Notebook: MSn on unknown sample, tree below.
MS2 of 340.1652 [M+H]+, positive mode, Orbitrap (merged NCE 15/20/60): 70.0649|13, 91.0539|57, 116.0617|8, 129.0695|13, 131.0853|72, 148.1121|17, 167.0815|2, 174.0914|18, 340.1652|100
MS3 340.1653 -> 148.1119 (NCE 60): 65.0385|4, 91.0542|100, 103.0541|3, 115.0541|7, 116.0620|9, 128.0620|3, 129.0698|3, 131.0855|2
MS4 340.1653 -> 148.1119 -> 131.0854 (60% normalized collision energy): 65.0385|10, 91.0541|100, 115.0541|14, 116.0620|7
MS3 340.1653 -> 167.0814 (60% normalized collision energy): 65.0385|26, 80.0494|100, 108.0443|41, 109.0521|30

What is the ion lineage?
C19H22N3O3+ -(C9H8N2O3)-> C10H14N+ -(H3N)-> C10H11+
C19H22N3O3+ -(C11H11NO)-> C8H11N2O2+
Formula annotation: C19H21N3O3. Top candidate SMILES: NC(=O)COc1ccc(NC(=O)N2CCCC2c2ccccc2)cc1.
